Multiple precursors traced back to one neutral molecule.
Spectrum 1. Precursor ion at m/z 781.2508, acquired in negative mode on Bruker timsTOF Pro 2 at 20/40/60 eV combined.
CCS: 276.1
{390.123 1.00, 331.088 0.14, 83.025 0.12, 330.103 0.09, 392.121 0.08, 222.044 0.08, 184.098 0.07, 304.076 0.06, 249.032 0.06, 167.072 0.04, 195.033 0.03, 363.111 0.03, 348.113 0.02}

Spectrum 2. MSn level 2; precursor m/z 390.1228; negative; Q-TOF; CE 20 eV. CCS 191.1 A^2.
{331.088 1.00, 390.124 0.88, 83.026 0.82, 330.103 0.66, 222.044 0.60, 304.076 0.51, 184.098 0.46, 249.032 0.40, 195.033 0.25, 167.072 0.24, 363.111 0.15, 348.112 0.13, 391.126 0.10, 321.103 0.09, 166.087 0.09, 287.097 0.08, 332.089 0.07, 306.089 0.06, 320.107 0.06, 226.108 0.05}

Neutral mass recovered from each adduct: 391.1290 from 781.2508 as [2M-H]-, 391.1301 from 390.1228 as [M-H]-.
Formula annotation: C19H22ClN3O4
Label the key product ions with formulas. from the [2M-H]- precursor, 390.123 C19H21ClN3O4-, 222.044 C10H9ClN3O-, 184.098 C9H14NO3-, 167.072 C9H11O3-, 83.025 C3H3N2O-
So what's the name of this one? 4-({[(4-chlorophenyl)(5-methyl-1,2,4-oxadiazol-3-yl)methyl]carbamoyl}methyl)cyclohexane-1-carboxylic acid
Proposed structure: Cc1nc(C(NC(=O)CC2CCC(C(=O)O)CC2)c2ccc(Cl)cc2)no1
